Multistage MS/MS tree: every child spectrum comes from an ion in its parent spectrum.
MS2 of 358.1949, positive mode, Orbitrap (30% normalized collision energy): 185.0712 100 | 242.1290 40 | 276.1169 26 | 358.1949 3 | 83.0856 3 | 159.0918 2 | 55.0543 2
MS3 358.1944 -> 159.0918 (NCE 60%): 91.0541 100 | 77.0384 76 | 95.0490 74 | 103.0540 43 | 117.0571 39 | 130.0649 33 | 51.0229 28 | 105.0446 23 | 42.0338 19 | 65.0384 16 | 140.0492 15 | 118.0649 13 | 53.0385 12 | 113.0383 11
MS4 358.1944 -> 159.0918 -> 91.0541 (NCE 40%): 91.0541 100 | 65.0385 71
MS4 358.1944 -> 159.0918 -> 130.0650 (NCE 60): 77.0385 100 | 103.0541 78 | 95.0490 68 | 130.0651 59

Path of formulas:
C20H28N3OS+ -(C10H17NOS)-> C10H11N2+ -(CH3N)-> C9H8N+
- Adduct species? [M+H]+
- What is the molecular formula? C20H27N3OS
- Putative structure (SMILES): Cc1cc(C(=O)NCCCSC2CCCCC2)n(-c2ccccc2)n1
- What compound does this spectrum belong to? N-[3-(CYCLOHEXYLSULFANYL)PROPYL]-3-METHYL-1-PHENYL-1H-PYRAZOLE-5-CARBOXAMIDE
